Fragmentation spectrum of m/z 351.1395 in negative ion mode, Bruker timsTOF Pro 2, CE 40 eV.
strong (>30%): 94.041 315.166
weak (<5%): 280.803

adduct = [M+Cl]-
formula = C17H21FN4O
fragments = 94.041 C4H4N3-
smiles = CC(NC(=O)C1(c2ccc(F)cc2)CCCCC1)c1nc[nH]n1
